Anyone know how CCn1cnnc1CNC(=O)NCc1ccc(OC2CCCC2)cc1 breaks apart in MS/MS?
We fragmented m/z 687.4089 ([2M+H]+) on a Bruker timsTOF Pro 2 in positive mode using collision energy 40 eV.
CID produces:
98.0714/2 107.0496/80 127.0983/86 153.0778/30 175.1125/70 344.2085/100
Collision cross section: 263.9
